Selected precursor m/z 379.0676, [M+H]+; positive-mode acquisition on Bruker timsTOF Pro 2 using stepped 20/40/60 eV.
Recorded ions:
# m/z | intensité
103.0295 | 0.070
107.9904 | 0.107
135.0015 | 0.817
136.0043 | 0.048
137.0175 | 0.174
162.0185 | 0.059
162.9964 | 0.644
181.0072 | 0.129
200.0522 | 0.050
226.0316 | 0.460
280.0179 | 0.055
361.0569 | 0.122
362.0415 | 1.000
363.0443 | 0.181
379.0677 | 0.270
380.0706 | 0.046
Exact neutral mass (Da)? 378.0598. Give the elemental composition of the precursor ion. C16H13F2N4O3S+. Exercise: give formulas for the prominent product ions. 362.0415 C16H10F2N3O3S+; 361.0569 C16H11F2N4O2S+; 280.0179 C14H6N3O2S+; 200.0522 C9H8F2NO2+; 162.9964 C7H3N2OS+; 135.0015 C6H3N2S+; 103.0295 C6H3N2+. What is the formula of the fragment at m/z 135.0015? C6H3N2S+. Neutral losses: H3N (ammonia) to 362.0415; H2O (water) to 361.0569. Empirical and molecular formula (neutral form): C16H12F2N4O3S. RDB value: 12. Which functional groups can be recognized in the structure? amide; benzene ring; pyridine; thiazole. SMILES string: c1(C(N)=O)ccc(OCC(F)F)c(NC(=O)c2nc3cccnc3s2)c1.
